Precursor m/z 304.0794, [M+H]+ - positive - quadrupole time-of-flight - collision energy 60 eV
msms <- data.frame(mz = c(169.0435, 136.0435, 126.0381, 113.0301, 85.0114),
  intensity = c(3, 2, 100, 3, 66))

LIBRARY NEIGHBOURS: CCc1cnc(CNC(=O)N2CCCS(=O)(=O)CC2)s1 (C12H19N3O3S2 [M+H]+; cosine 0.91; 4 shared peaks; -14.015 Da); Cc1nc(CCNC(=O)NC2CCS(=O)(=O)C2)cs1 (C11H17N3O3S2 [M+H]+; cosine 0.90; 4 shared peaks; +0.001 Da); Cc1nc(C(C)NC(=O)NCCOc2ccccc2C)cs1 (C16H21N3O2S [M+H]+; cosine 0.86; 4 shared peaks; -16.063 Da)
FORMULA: C11H17N3O3S2
FRAGMENTS: 169.0435 C7H9N2OS+; 126.0381 C6H8NS+; 113.0301 C5H7NS+
NAME: N-[2-(2-methyl-1,3-thiazol-4-yl)ethyl]-1,1-dioxo-1lambda6-thiomorpholine-4-carboxamide
SMILES: Cc1nc(CCNC(=O)N2CCS(=O)(=O)CC2)cs1
